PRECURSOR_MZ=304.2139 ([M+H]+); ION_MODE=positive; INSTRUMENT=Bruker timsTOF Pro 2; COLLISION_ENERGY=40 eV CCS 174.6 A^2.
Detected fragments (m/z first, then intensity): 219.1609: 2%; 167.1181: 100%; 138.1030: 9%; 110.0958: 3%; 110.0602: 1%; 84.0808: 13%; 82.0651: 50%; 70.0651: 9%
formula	C16H25N5O
groups	amide, tertiary amine, pyrrolidine
smiles	O=C(CN1CCCC1c1nnc2n1CCCCC2)NC1CC1
name	N-cyclopropyl-2-(2-{5H,6H,7H,8H,9H-[1,2,4]triazolo[4,3-a]azepin-3-yl}pyrrolidin-1-yl)acetamide
